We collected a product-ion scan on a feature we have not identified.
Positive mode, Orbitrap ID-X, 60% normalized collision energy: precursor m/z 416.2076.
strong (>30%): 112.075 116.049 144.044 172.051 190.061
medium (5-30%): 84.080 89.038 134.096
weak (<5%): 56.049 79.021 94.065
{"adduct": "[M+H]+", "neutral_mass": "415.2008", "precursor_ion": "C24H26N5O2+", "fragments": "172.051 C9H6N3O+, 116.049 C8H6N+, 112.075 C6H10NO+", "diagnostic_ions": "84.080 = tetrahydropyridinium (piperidine type)", "formula": "C24H25N5O2", "rdbe": "15", "groups": "amide, benzene ring, pyridine, piperidine, pyrazole", "name": "2-METHYL-1-{1-[5-(PYRIDIN-4-YL)-1H-PYRAZOLE-3-CARBONYL]PIPERIDINE-4-CARBONYL}-2,3-DIHYDRO-1H-INDOLE", "smiles": "c12ccccc1CC(C)N2C(=O)C1CCN(C(=O)c2cc(-c3ccncc3)n[nH]2)CC1"}
